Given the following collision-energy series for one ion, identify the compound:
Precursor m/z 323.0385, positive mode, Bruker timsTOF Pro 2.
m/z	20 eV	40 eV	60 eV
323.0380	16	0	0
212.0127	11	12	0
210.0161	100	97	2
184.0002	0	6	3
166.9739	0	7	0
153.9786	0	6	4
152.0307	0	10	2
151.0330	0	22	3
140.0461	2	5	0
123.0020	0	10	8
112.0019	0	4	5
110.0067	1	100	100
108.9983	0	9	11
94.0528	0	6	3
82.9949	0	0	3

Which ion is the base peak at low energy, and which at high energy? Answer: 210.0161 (C8H8N3S2+) and 110.0067 (C5H4NS+), respectively.
{"adduct": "[M+H]+", "fragments": "210.0161 C8H8N3S2+, 110.0067 C5H4NS+, 108.9983 C5H3NS+", "formula": "C11H10N6O2S2", "smiles": "O=[N+]([O-])c1cnn(CCSc2nnc(-c3cccs3)[nH]2)c1"}
